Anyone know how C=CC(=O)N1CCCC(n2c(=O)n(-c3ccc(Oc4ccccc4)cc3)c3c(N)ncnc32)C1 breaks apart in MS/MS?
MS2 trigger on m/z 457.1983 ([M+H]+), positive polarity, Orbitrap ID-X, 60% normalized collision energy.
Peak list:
55.0179 [11]  56.0495 [5]  84.0445 [3]  84.0807 [100]  138.0914 [46]  150.0412 [7]  226.0728 [4]  227.0807 [7]  320.1147 [13]
